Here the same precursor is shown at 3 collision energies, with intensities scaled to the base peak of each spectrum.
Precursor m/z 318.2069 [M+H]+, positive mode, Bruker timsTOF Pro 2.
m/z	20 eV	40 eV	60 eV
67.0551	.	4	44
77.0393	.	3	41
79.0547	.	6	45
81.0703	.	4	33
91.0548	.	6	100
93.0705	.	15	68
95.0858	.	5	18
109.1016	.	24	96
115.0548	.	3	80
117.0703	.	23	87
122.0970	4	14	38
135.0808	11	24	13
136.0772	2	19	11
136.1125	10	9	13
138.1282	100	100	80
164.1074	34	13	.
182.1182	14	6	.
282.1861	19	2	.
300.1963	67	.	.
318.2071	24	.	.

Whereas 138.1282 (C9H16N+) is the most intense fragment under gentle conditions, 91.0548 (C7H7+) prevails under harsh ones.
Anyone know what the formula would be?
C19H27NO3
Give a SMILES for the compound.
CC(O)(Cc1ccccc1)C(=O)N1CCC2(O)CCCCC2C1
